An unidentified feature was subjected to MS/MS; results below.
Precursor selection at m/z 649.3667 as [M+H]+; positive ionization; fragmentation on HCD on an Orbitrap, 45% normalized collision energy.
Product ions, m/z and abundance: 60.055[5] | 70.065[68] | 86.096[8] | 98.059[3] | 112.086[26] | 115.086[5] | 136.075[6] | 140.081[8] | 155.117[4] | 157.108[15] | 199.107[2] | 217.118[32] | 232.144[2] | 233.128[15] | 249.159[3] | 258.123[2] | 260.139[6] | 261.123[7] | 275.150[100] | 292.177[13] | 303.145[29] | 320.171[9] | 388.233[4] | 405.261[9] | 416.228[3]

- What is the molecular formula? C30H48N8O8
- What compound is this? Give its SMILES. OC(C)C(NC(=O)C1CCCN1C(=O)C(CC(C)C)NC(=O)C(Cc1ccc(O)cc1)NC(=O)C(N)CCCN=C(N)N)C(=O)O
- Structure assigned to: proctolin
